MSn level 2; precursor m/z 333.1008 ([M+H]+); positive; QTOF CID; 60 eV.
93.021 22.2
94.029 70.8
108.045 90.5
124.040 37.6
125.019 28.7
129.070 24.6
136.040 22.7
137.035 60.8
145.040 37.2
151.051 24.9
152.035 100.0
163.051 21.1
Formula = C17H17ClN2O3
Smiles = c1ccc(C2CC(NC(=O)c3c[nH]c(=O)cc3OC)C2)cc1Cl
Name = 4-methoxy-6-oxo-N-[(1r,3r)-3-(3-chlorophenyl)cyclobutyl]-1,6-dihydropyridine-3-carboxamide
